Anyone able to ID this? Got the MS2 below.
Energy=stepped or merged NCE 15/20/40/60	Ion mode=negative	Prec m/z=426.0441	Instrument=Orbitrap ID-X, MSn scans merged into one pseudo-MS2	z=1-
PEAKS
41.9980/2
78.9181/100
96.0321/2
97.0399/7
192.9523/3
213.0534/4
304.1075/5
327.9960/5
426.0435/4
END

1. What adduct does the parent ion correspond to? [M-H]-
2. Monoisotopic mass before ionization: 427.0532
3. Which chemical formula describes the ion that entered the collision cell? C20H17BrN3O3-
4. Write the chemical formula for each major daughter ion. 327.9960 C16H11BrNO2-; 304.1075 C18H14N3O2-; 97.0399 C4H5N2O-; 78.9181 Br-
5. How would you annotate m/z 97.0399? C4H5N2O-
6. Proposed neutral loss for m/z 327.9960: C4H6N2O
7. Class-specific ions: 78.9181 = bromide; 41.9980 = cyanate
8. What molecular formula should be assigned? C20H18BrN3O3
9. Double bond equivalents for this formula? 13
10. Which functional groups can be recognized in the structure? amide; benzene ring; aryl bromide
11. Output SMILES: Cc1cc(NC(=O)C(Cc2ccccc2)NC(=O)c2ccccc2Br)no1
